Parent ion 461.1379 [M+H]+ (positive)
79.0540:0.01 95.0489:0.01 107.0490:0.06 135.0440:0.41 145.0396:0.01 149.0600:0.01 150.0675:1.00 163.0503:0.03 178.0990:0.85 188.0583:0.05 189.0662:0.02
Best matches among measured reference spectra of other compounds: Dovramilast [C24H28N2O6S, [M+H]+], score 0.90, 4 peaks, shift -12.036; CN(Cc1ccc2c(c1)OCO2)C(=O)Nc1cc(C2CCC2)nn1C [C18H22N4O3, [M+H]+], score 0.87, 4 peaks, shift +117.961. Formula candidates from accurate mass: C22H24N2O7S (+0.4 ppm), C13H28Cl2F2N4O7 (+0.7 ppm), C21H25ClF3N2O2P (+2.6 ppm), C18H31F2O5PS2 (-2.7 ppm); 167 CHNOPSFCl formulas within 5 ppm. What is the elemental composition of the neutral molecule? C22H24N2O7S. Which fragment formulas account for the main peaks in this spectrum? 178.0990 C11H14O2+, 163.0503 C8H7N2O2+, 150.0675 C9H10O2+, 135.0440 C8H7O2+, 107.0490 C7H7O+. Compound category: Organoheterocyclic compounds > Isoindoles and derivatives > Isoindolines. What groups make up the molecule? amide; imide; sulfone; methoxy; benzene ring. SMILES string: CCOc1cc(C(CS(C)(=O)=O)N2C(=O)c3cccc(NC(C)=O)c3C2=O)ccc1OC. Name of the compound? Apremilast. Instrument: Orbitrap ID-X. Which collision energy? NCE 60%.
